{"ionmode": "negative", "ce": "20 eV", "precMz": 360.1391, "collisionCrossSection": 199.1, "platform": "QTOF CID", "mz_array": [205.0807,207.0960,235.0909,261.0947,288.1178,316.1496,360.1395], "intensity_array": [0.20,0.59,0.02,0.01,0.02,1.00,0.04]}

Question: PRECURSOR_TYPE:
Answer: [M-H]-
Question: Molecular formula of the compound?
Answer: C18H23N3O3S
Question: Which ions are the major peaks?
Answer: 316.1496 C17H22N3OS-
Question: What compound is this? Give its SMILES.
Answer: O=C(O)c1sccc1CN1CCC(Cc2nc(C3CCC3)no2)CC1
